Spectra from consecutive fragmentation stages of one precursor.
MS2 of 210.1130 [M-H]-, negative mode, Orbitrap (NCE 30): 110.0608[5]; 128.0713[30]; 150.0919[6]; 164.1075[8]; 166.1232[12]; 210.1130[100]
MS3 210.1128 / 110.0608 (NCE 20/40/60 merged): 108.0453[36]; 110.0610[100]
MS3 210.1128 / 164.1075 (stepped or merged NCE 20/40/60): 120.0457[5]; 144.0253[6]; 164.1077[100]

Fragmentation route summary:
C11H16NO3-, minus C5H8O2 gives C6H8NO-
C11H16NO3-, minus CH2O2 gives C10H14NO-
What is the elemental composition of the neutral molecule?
C11H17NO3
Structure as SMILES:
CC1CC1C(=O)N1CCCCC1C(=O)O
